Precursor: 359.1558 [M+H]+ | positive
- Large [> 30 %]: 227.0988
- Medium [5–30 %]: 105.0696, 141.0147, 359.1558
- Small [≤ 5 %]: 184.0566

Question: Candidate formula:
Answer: C20H20F2N2O2
Question: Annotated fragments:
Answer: 227.0988 C11H13F2N2O+, 141.0147 C7H3F2O+, 105.0696 C8H9+
Question: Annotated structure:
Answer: Cc1ccc(CC(=O)N2CCN(C(=O)c3ccc(F)cc3F)CC2)cc1
Question: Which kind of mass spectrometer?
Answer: Orbitrap ID-X
Question: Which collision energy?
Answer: 20% (normalized)
